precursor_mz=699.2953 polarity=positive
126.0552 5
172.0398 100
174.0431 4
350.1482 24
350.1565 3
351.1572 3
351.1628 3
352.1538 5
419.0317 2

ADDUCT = [2M+H]+
FORMULA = C20H19N3O3
RDBE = 13
GROUPS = amide; benzene ring; pyridine; pyrrolidine
NAME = 8-{3-[(pyridin-4-yl)methoxy]pyrrolidine-1-carbonyl}quinolin-2-ol
SMILES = O=C(c1cccc2ccc(O)nc12)N1CCC(OCc2ccncc2)C1
INSTRUMENT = Bruker timsTOF Pro 2
COLLISION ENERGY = 60 eV
CCS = 252.5
